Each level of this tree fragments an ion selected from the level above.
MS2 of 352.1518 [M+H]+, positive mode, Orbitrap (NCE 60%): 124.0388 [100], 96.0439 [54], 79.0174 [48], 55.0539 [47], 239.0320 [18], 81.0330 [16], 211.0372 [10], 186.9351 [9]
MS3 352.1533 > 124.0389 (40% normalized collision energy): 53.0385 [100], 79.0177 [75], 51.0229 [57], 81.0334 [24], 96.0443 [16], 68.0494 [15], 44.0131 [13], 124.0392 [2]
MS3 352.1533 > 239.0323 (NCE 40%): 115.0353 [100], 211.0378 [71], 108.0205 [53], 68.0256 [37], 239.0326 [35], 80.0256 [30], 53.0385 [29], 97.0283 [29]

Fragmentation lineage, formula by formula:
C16H22F4NO3+ -(C10H16F4O)-> C6H6NO2+
C16H22F4NO3+ -(C7H15N)-> C9H7F4O3+
FORMULA: C16H21F4NO3
SMILES: c1cc(COCC(F)(F)C(F)F)oc1C(=O)NC1CCCCCC1
